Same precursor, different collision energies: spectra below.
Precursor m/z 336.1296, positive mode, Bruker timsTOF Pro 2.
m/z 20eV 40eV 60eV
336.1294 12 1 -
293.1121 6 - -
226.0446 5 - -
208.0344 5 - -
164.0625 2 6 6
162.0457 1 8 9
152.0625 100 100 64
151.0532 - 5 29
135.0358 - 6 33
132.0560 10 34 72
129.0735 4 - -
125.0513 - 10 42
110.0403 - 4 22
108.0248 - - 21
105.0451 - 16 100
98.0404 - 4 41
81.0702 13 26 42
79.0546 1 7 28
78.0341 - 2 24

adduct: [M+H]+
formula: C15H18FN5OS
smiles: c1cc(F)c(NC(=O)CSCC2CCCC2)cc1-n1cnnn1
